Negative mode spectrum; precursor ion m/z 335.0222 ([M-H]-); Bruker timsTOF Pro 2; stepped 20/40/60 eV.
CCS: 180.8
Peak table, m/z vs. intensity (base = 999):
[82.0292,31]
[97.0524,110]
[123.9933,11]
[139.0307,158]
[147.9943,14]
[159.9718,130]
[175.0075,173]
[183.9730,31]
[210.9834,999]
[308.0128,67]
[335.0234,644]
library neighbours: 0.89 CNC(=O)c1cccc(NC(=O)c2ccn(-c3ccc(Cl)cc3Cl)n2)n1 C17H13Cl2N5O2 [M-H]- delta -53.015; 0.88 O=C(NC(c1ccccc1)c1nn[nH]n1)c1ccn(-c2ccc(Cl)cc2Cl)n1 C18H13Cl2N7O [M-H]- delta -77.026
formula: C13H10Cl2N6O
smiles: Cn1ncnc1NC(=O)c1cnn(-c2ccc(Cl)cc2Cl)c1
